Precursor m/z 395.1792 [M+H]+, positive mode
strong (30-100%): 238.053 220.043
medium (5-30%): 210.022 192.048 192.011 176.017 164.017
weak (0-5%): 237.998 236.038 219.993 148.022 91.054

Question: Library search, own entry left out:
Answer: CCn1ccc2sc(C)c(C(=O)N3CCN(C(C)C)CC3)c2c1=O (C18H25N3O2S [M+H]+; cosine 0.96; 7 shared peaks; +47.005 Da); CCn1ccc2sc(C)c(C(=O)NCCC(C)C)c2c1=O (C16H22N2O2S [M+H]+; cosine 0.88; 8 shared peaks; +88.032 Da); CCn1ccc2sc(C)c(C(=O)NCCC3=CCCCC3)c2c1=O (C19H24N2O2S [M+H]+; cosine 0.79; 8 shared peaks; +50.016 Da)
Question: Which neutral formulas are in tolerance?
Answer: C15H28ClFN6OS (+0.3 ppm), C18H29F2O5P (-0.4 ppm), C23H26N2O2S (+1.1 ppm), C12H29ClF2N6O2S (-2.6 ppm), C20H25ClF2N4 (-4.2 ppm); 55 CHNOPSFCl formulas within 5 ppm
Question: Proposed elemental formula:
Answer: C23H26N2O2S
Question: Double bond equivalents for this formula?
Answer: 12
Question: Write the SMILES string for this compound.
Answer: CCn1ccc2sc(C)c(C(=O)N3CCC(Cc4ccccc4)CC3)c2c1=O
Question: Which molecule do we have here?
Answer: 3-(4-BENZYLPIPERIDINE-1-CARBONYL)-5-ETHYL-2-METHYL-4H,5H-THIENO[3,2-C]PYRIDIN-4-ONE
Question: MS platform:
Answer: Orbitrap ID-X
Question: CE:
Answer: NCE 60
